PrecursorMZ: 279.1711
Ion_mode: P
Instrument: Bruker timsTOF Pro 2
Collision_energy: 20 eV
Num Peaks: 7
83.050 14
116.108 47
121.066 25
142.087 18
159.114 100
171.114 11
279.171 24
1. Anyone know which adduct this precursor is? [M+H]+
2. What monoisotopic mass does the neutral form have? 278.1630
3. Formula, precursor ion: C15H23N2O3+
4. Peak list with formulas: 159.114 C7H15N2O2+; 142.087 C7H12NO2+; 121.066 C8H9O+; 116.108 C6H14NO+; 83.050 C5H7O+
5. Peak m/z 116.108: C6H14NO+
6. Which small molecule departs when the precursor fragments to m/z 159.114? C8H8O
7. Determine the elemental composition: C15H22N2O3
8. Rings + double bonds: 6
9. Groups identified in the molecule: amide, tertiary amine, benzene ring, morpholine
10. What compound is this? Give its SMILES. c1cccc(C)c1OCCCN1CCOC(C(N)=O)C1
